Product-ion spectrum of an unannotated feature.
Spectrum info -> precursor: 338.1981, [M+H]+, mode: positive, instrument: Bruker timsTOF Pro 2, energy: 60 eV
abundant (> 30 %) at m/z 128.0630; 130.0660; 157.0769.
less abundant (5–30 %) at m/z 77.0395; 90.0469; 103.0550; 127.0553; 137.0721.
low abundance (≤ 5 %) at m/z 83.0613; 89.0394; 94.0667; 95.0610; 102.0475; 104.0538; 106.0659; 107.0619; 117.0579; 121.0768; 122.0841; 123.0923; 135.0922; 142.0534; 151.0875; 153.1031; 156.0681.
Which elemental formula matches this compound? C19H23N5O. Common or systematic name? {[(2R,3S)-2-(1-methyl-1H-pyrazol-5-yl)oxolan-3-yl]methyl}({[4-(1H-pyrazol-1-yl)phenyl]methyl})amine. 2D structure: Cn1nccc1C1OCCC1CNCc1ccc(-n2cccn2)cc1.
